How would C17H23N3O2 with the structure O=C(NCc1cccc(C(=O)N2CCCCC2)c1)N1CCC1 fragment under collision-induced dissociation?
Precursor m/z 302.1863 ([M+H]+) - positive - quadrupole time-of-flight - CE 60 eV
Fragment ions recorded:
65.039:10 84.045:4 89.039:67 91.054:100 116.050:3 119.050:29 132.044:14 134.060:2 160.040:28
CCS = 172.6
